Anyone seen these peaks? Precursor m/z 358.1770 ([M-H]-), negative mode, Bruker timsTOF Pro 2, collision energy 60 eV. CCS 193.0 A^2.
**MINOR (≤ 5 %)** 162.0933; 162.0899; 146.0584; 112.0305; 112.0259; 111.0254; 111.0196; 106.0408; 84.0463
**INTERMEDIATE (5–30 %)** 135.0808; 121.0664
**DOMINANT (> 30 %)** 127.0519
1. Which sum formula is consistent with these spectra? C19H25N3O4
2. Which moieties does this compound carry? amide, imide, urea, benzene ring
3. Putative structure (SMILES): Cc1ccc2c(c1C)OCC2NC(=O)CCCN1C(=O)NC(C)(C)C1=O
